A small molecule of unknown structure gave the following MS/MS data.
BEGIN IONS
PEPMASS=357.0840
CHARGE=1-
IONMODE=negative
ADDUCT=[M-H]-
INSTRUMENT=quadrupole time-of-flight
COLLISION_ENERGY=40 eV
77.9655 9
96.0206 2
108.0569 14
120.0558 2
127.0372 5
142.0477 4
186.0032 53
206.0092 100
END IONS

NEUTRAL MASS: 358.0911
PRECURSOR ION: C14H15F2N4O3S-
FRAGMENTS: 206.0092 C7H6F2NO2S-; 186.0032 C7H5FNO2S-; 108.0569 C5H6N3-
FORMULA: C14H16F2N4O3S
RDBE: 8
GROUPS: sulfonamide; benzene ring; aryl fluoride
SMILES: Cc1cc(S(=O)(=O)NCC2CCOC2c2ncn[nH]2)c(F)cc1F
